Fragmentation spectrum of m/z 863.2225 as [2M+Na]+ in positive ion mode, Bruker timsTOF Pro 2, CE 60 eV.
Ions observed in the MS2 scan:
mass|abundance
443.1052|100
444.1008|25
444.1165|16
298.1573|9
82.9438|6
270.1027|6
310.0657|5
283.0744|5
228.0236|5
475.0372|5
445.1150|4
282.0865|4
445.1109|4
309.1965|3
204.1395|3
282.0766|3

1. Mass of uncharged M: 420.1155
2. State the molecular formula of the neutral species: C20H21FN2O5S
3. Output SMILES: COC(=O)c1ccc(S(=O)(=O)N2CCC(C(=O)Nc3ccc(F)cc3)CC2)cc1
